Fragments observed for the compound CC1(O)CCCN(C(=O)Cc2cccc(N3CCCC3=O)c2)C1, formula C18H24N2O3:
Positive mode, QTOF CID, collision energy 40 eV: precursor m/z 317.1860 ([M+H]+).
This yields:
98.097=1.00 | 174.092=0.79 | 146.097=0.10 | 202.087=0.04 | 70.065=0.03
CCS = 173.3
